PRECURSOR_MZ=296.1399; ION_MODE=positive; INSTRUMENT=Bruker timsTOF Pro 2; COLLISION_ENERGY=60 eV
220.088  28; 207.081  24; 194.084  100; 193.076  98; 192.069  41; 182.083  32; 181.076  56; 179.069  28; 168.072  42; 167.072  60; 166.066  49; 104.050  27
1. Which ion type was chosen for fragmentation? [M+H]+
2. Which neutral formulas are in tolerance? C17H17N3O2 (+1.9 ppm), C9H18F5N3O2 (+2.4 ppm), C11H19F2N3O4 (-5.9 ppm), C9H22ClN7S (-6.7 ppm), C10H14FN9O (+7.1 ppm); 23 CHNOPSFCl formulas within 10 ppm
3. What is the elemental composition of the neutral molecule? C17H17N3O2
4. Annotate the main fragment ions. 220.088 C14H10N3+; 194.084 C13H10N2+; 193.076 C13H9N2+; 192.069 C13H8N2+; 104.050 C7H6N+
5. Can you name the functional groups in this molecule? amide, benzene ring, pyrazole
6. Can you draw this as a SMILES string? CCOCC(=O)Nc1ccc(-n2ncc3ccccc32)cc1
7. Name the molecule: 2-ethoxy-N-[4-(1H-indazol-1-yl)phenyl]acetamide
